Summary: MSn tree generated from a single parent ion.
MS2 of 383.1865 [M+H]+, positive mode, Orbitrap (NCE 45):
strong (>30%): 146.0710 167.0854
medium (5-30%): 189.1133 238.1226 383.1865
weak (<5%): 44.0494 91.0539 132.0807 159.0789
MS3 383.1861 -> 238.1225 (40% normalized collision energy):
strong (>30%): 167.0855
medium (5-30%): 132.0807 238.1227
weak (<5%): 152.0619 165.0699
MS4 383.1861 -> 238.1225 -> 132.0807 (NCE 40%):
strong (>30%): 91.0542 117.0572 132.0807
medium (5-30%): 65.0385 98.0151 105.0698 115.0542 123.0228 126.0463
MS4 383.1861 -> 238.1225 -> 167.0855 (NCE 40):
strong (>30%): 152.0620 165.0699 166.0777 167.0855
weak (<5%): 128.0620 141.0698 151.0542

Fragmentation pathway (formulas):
C24H23N4O+ -(C8H7N3)-> C16H16NO+ -(C7H6O)-> C9H10N+
C24H23N4O+ -(C8H7N3)-> C16H16NO+ -(C3H5NO)-> C13H11+
formula	C24H22N4O
smiles	O=C(NCCn1cc(-c2cccnc2)cn1)C(c1ccccc1)c1ccccc1
